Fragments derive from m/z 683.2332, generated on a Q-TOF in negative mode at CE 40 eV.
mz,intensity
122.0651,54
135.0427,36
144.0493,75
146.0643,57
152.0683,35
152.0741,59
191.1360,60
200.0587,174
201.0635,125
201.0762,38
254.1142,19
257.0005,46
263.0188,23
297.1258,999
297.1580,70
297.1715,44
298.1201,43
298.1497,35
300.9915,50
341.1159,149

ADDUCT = [2M-H]-
NEUTRAL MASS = 342.1216
FORMULA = C18H18N2O5
SMILES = O=C(NC(C(=O)O)c1ccc2c(c1)CCO2)c1noc2c1CCCC2
NAME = 2-(2,3-dihydro-1-benzofuran-5-yl)-2-[(4,5,6,7-tetrahydro-1,2-benzoxazol-3-yl)formamido]acetic acid
